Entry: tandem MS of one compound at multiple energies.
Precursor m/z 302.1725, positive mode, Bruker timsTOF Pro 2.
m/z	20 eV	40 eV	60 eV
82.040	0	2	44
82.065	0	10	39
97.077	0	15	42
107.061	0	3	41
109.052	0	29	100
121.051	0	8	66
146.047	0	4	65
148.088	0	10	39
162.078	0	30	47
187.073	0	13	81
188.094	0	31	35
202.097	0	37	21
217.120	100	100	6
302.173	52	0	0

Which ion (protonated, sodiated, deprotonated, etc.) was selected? [M+H]+. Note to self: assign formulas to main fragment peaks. 217.120 C10H13N6+; 188.094 C9H10N5+; 187.073 C8H7N6+; 162.078 C7H8N5+; 148.088 C8H10N3+; 146.047 C6H4N5+; 121.051 C5H5N4+; 107.061 C6H7N2+. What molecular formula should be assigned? C14H19N7O. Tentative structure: C1CN(CC(=O)NC2CC2)CCN1c1cncc2ncnn12.
